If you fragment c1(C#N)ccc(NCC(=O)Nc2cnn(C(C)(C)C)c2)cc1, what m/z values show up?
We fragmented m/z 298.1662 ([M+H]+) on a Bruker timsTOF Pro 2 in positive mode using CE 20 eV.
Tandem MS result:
84.0566 : 7
131.0610 : 10
242.1043 : 100
Ion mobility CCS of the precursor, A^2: 184.1
